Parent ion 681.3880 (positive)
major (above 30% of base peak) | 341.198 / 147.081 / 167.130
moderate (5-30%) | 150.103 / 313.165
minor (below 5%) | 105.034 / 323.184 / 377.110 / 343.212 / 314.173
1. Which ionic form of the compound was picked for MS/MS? [2M+H]+
2. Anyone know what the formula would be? C19H24N4O2
3. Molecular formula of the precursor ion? C38H49N8O4+
4. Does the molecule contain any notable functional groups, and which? amide, benzene ring
5. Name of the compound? N-[(5-cyclobutyl-4-methyl-4H-1,2,4-triazol-3-yl)methyl]-2-phenyloxolane-2-carboxamide
6. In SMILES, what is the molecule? Cn1c(CNC(=O)C2(c3ccccc3)CCCO2)nnc1C1CCC1
7. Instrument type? Bruker timsTOF Pro 2
8. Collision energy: 60 eV
9. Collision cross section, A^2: 251.5
